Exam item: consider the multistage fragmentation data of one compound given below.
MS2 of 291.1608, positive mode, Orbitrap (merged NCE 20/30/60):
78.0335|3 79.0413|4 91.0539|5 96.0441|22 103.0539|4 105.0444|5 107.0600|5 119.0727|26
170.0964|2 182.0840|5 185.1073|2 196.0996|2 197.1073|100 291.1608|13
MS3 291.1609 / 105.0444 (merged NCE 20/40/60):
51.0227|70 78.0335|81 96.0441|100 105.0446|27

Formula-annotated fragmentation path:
C18H19N4+, minus C12H14N2 gives C6H5N2+
1. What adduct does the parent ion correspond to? [M+H]+
2. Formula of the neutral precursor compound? C18H18N4
3. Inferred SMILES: c1ccc(NCc2ccc(CNc3ccccn3)cc2)nc1
